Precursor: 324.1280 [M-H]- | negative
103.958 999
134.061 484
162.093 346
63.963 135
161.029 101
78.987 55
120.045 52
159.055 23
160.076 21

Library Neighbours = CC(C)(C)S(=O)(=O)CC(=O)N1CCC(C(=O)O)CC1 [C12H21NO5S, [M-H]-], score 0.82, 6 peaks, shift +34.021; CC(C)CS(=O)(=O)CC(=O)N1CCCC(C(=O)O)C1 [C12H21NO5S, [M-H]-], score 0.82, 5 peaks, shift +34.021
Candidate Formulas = C15H21FN3O2P (-0.8 ppm), C16H23NO4S (+1.5 ppm), C9H18ClF2N9 (+3.4 ppm), C15H26Cl2FNO (-7.0 ppm); 38 CHNOPSFCl formulas within 10 ppm
Formula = C16H23NO4S
Fragments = 162.093 C10H12NO-, 161.029 C6H9O3S-, 134.061 C8H8NO-, 120.045 C7H6NO-, 103.958 C2O3S-, 78.987 CH3O2S-, 63.963 O2S-
Smiles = C(C(=O)N1CCC(C)c2cccc(O)c21)S(=O)(=O)CC(C)C
Instrument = Bruker timsTOF Pro 2
Collision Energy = 60 eV
Ccs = 172.4
